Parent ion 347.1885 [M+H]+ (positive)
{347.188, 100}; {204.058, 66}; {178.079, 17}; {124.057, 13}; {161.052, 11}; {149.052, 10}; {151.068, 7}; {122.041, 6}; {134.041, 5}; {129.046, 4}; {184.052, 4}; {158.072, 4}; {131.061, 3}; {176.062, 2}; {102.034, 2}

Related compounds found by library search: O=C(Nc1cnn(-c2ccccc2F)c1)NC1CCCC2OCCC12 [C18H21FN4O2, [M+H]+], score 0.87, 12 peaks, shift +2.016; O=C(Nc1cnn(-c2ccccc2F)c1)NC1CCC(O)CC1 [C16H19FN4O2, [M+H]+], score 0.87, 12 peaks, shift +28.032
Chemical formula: C18H23FN4O2
Precursor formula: C18H24FN4O2+
List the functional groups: urea; benzene ring; pyrazole; aryl fluoride
Name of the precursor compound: 1-[1-(2-fluorophenyl)-1H-pyrazol-4-yl]-3-(2,2,5,5-tetramethyloxolan-3-yl)urea
Inferred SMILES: CC1(C)CC(NC(=O)Nc2cnn(-c3ccccc3F)c2)C(C)(C)O1
MS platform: Bruker timsTOF Pro 2
Energy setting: stepped 20/40/60 eV
Collision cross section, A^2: 194.1
